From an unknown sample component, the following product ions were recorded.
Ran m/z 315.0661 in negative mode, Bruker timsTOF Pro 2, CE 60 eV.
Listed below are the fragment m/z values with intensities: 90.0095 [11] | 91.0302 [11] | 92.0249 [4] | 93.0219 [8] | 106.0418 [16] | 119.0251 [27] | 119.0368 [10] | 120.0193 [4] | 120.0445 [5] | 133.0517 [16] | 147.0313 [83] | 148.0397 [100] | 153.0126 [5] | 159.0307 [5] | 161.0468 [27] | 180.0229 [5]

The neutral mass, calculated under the [M-H]- assumption, is 315.0661 + 1.0073 = 316.0734 Da.
How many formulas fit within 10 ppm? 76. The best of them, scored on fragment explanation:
C8H13ClN10S 0.0 ppm, 100%
C10H10F2N6O4 +0.7 ppm, 100%
C15H13ClN4O2 +2.1 ppm, 100%
C10H14Cl2N8 +4.8 ppm, 100%
Both C15H13ClN4O2 and C10H14Cl2N8 account for the product ions equally. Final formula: C15H13ClN4O2 (+2.1 ppm, RDBE 11).
Fragment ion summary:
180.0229 C9H7ClNO-, loss of C6H5N3O
161.0468 C7H5N4O-, loss of C8H7ClO
153.0126 C8H6ClO-, loss of C7H6N4O
147.0313 C6H3N4O-, loss of C9H9ClO
133.0517 C6H5N4-, loss of C9H7ClO2
119.0368 C5H3N4-, loss of C10H9ClO2
119.0251 C6H3N2O-, loss of C9H9ClN2O
106.0418 C5H4N3-, loss of C10H8ClNO2
90.0095 C4N3-, loss of C11H12ClNO2
Bond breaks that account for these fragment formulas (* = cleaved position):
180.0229 *NCc1cc(Cl)cc2c1OCC2
161.0468 *CNc1ncnc2onc(C)c12
153.0126 *c1cc(Cl)cc2c1OCC2
147.0313 *Nc1ncnc2onc(C)c12
Annotation: Cc1noc2ncnc(NCc3cc(Cl)cc4c3OCC4)c12, C15H13ClN4O2
